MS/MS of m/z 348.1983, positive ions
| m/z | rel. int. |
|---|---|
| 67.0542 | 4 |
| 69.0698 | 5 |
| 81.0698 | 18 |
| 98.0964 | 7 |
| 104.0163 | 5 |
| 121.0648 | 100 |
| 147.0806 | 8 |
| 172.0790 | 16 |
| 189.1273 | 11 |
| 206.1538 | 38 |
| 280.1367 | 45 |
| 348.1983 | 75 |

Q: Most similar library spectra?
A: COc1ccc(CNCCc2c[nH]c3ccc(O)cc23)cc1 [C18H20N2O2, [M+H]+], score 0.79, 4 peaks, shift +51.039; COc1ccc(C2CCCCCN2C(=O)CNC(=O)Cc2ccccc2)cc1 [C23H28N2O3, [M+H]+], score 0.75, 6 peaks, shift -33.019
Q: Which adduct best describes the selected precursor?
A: [M+H]+
Q: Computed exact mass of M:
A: 347.1919
Q: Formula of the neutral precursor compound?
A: C20H29NO2S
Q: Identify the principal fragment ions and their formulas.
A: 280.1367 C15H22NO2S+; 206.1538 C13H20NO+; 172.0790 C8H14NOS+; 121.0648 C8H9O+; 81.0698 C6H9+
Q: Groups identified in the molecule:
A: amide, methoxy, thioether, benzene ring
Q: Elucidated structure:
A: C1C(c2ccc(OC)cc2)CCCCN1C(=O)CSC1CCCC1
Q: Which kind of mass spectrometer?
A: Orbitrap ID-X
Q: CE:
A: NCE 20/30/60 merged
